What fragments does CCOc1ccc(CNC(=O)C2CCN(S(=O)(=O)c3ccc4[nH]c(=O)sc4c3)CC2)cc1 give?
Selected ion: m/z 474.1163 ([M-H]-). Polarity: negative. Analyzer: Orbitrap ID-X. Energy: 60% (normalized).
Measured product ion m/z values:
148.993 100 C7H3NOS-
164.988 28
212.955 12 C7H3NO3S2-
151.980 9
124.993 6
150.001 4 C7H4NOS-
213.963 3 C7H4NO3S2-
109.983 3
